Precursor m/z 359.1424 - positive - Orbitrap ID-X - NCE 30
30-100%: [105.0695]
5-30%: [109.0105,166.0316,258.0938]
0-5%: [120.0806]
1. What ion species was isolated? [M+H]+
2. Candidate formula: C19H22N2O3S
